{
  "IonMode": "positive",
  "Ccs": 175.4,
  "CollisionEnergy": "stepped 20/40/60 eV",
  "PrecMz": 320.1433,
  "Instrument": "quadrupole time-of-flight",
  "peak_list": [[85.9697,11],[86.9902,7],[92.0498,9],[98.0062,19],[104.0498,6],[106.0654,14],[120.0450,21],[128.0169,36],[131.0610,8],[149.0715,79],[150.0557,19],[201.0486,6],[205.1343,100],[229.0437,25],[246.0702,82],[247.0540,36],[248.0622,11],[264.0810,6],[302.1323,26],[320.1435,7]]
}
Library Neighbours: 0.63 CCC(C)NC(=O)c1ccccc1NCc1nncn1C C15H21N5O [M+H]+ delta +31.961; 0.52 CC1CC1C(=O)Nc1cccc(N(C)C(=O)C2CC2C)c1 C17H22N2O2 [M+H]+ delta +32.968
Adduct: [M+H]+
Candidate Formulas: C16H21N3O2S (+1.8 ppm), C10H21ClF3N5O (-8.3 ppm), C13H25N3O2S2 (-8.8 ppm); 41 CHNOPSFCl formulas within 10 ppm
Formula: C16H21N3O2S
Precursor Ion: C16H22N3O2S+
Smiles: CC(C)(C)NC(=O)c1cccc(NCc2nc(CO)cs2)c1
